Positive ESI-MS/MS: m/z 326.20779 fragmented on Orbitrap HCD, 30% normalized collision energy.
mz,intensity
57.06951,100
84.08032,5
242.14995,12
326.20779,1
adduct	[M+H]+
neutral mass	325.2002
precursor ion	C16H28N3O4+
fragments	242.14995 C11H20N3O3+, 84.08032 C5H10N+, 57.06951 C4H9+
diagnostic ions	84.08032 = tetrahydropyridinium (piperidine type), 57.06951 = butyl cation
formula	C16H27N3O4
rdbe	5
groups	amide, imide, methoxy, urea, piperidine
smiles	COCCN1C(=O)CN(C2CCN(C(=O)C(C)(C)C)CC2)C1=O
